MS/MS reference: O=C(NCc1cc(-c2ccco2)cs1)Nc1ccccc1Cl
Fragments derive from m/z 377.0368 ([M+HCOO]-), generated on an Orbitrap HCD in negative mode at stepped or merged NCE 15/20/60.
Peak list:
**strong (over 30%)** 126.0109,331.0309
**medium (5 to 30%)** 44.9977,90.0342,204.0117
**weak (up to 5%)** 149.0058
